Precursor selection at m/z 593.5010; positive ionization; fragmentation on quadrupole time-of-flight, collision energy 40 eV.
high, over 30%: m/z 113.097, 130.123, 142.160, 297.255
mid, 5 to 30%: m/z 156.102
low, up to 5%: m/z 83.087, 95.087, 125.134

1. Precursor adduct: [2M+H]+
2. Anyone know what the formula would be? C17H32N2O2
3. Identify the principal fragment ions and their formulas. 297.255 C17H33N2O2+; 156.102 C8H14NO2+; 142.160 C9H20N+; 130.123 C7H16NO+; 113.097 C7H13O+
4. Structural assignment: CC1CC(C)CC(CNC(=O)NCC2CCOCC2C)C1
